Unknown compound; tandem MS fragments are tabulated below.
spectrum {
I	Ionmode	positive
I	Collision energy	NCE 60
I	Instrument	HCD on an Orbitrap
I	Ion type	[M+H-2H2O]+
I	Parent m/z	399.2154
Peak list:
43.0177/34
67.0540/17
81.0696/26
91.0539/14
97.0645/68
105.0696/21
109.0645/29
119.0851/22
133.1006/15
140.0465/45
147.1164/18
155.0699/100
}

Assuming [M+H-2H2O]+, what neutral mass results? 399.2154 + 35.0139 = 434.2293 Da.
Considering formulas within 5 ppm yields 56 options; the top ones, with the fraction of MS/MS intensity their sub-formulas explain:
C18H35N4O6P -0.4 ppm, 100%
C17H31FN6O6 +0.8 ppm, 100%
C24H34O7 -2.8 ppm, 100%
C22H33F3O5 +2.9 ppm, 100%
C20H30N6O5 +3.4 ppm, 100%
Candidate C24H34O7 preferred (-2.8 ppm, RDBE 8); candidates such as C22H33F3O5 achieve the same coverage only with more heteroatom kinds.
Annotated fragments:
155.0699 C8H11O3+, loss of C16H20O2
140.0465 C7H8O3+, loss of C17H23O2
109.0645 C7H9O+, loss of C17H22O4
97.0645 C6H9O+, loss of C18H22O4
43.0177 C2H3O+, loss of C22H28O4
Bond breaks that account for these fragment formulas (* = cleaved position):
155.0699 *c1oc(=O)c(C)c(OC)c1C
109.0645 *C=C(C)C=C(C)C(*)O
Our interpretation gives Verrucosidinol (C24H34O7): COc1c(C)c(C(C)(O)C(O)C(C)=CC(C)=CC2(C)OC(C)C3(C)OC23)oc(=O)c1C
NPClassifier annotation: Polyketides > Linear polyketides > Open-chain polyketides
